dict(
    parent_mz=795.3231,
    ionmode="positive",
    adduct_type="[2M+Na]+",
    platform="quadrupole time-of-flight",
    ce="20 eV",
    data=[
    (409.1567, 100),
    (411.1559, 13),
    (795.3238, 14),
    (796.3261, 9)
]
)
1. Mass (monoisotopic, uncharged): 386.1664
2. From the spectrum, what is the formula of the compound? C21H26N2O3S
